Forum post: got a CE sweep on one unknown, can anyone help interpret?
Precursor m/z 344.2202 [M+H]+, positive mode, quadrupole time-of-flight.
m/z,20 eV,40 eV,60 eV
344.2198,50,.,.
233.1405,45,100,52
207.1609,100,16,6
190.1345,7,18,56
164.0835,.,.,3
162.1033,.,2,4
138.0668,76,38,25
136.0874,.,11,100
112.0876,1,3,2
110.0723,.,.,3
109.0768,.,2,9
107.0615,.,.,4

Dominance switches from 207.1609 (C11H19N4+) to 136.0874 (C7H10N3+) across the collision energy range.
{"fragments": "233.1405 C12H17N4O+; 207.1609 C11H19N4+; 190.1345 C11H16N3+; 138.0668 C6H8N3O+; 136.0874 C7H10N3+", "formula": "C17H25N7O", "smiles": "Cc1cc(N2CCC(NC(=O)Nc3cc(C)nn3C)CC2)nc(C)n1", "name": "3-(1,3-dimethyl-1H-pyrazol-5-yl)-1-[1-(2,6-dimethylpyrimidin-4-yl)piperidin-4-yl]urea"}
